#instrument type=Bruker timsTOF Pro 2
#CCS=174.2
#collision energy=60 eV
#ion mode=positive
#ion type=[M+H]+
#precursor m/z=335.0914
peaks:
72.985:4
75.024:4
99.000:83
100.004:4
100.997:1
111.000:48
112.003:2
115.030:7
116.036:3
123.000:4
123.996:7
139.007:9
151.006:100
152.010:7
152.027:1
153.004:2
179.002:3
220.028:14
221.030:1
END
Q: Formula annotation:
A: C15H15ClN4O3
Q: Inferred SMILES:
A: c1ccc(-n2nc(C(=O)N(CC(=O)O)C3CC3)nc2C)c(Cl)c1
Q: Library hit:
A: 2-{1-[1-(2-chlorophenyl)-5-methyl-1H-1,2,4-triazol-3-yl]-N-cyclopropylformamido}acetic acid
